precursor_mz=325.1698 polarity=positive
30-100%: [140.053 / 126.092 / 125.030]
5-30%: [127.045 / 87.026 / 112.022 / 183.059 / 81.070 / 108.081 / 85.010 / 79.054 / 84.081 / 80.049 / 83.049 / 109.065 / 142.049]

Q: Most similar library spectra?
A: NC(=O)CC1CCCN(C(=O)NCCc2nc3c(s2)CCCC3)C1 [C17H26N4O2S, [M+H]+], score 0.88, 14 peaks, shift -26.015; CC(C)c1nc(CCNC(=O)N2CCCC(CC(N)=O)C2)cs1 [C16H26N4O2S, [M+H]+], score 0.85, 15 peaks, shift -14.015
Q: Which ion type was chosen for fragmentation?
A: [M+H]+
Q: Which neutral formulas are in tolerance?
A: C15H24N4O2S (+1.6 ppm), C14H28O6S (+5.7 ppm), C22H25Cl (-6.0 ppm), C17H22F2N2O2 (-7.4 ppm); 33 CHNOPSFCl formulas within 10 ppm
Q: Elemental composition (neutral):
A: C15H24N4O2S
Q: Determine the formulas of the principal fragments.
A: 183.059 C8H11N2OS+; 140.053 C7H10NS+; 127.045 C6H9NS+; 126.092 C7H12NO+; 125.030 C6H7NS+; 112.022 C5H6NS+; 108.081 C7H10N+; 81.070 C6H9+
Q: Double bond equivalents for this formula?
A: 6
Q: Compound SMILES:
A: CCc1cnc(CCNC(=O)N2CCCC(CC(N)=O)C2)s1
Q: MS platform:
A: Bruker timsTOF Pro 2
Q: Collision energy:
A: 60 eV
Q: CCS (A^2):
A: 177.5
